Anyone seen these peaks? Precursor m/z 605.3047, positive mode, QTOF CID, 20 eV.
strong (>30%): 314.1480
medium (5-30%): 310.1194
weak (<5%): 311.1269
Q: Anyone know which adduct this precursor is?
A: [2M+Na]+
Q: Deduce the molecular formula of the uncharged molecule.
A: C15H21N3O3
